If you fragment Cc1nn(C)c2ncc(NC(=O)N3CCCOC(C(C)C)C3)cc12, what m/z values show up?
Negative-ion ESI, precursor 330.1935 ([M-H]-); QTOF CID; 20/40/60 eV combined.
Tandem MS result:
m/z & интенсивность & отнесение \\
330.193 & 84 & C17H24N5O2- \\
187.062 & 13 & C9H7N4O- \\
161.082 & 3 & C8H9N4- \\
146.060 & 5 &  \\
142.123 & 14 & C8H16NO- \\
112.112 & 100 & C7H14N- \\
Collision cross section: 198.0
